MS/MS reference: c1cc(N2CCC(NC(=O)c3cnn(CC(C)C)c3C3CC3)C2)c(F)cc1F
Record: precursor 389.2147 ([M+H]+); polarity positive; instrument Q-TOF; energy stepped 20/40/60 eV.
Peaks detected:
80.050 9
107.061 27
135.056 18
163.124 17
191.119 100
389.216 30
CCS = 196.9
